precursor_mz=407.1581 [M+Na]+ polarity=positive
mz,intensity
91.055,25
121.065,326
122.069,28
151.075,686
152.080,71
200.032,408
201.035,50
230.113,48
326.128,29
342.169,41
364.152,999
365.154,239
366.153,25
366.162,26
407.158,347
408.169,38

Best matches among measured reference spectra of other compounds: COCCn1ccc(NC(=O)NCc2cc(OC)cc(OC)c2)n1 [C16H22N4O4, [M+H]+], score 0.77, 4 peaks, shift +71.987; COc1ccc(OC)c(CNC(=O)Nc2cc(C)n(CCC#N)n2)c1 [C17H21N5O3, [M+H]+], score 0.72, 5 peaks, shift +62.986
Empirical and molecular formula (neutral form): C21H24N2O5
Formula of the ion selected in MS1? C21H24N2NaO5+
Losses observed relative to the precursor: CHNO (isocyanic acid) to 364.152
Structure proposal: COc1ccc(CN2C(=O)NC3CC2(C)Oc2c(OC)cccc23)c(OC)c1
Instrument: Bruker timsTOF Pro 2
Collision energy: 20/40/60 eV combined
CCS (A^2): 195.1
